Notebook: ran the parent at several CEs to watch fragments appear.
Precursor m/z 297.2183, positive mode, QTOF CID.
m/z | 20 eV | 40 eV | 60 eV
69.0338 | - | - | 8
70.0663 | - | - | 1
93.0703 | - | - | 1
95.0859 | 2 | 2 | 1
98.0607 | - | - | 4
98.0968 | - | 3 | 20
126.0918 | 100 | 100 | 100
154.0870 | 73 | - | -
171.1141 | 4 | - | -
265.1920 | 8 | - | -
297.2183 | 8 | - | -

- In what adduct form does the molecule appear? [M+H]+
- Identify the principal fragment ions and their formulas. 154.0870 C8H12NO2+; 126.0918 C7H12NO+; 98.0968 C6H12N+
- Deduce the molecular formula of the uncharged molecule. C16H28N2O3
- Name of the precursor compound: N-(3-methoxy-2,2,3-trimethylcyclobutyl)-2-(2-oxopyrrolidin-1-yl)butanamide
- Putative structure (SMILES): C1(C)(C)C(NC(=O)C(CC)N2CCCC2=O)CC1(C)OC
